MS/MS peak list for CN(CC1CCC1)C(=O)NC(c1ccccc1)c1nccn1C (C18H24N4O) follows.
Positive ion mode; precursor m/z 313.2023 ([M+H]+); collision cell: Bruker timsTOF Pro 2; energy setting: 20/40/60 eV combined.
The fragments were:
strong (>30%): 171.0923 214.0983
medium (5-30%): 103.0552 130.0657 170.0846
weak (<5%): 144.0815 155.0611 156.0685
CCS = 176.6
